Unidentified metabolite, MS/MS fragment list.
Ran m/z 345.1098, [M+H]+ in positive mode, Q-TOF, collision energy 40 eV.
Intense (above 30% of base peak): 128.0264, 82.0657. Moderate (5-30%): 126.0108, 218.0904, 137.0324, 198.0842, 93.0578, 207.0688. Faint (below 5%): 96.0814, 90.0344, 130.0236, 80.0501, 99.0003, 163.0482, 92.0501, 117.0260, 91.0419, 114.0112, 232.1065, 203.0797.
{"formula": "C15H16ClF3N4", "smiles": "FC(F)(F)c1cnc(C2CCN(Cc3cncc(Cl)c3)CC2)[nH]1"}
